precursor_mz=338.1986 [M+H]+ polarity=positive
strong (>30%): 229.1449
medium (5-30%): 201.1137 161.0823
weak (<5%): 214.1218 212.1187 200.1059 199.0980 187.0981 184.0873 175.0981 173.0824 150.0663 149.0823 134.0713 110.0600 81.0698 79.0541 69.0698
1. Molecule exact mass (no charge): 337.1903
2. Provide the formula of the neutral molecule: C19H23N5O
3. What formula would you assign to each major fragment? 229.1449 C13H17N4+, 201.1137 C11H13N4+, 161.0823 C8H9N4+
4. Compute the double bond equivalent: 11
5. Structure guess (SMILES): Cc1cc2c(N3CCC(COc4ccncc4C)CC3)nccn2n1
6. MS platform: Orbitrap ID-X
7. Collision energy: NCE 15/20/60 merged
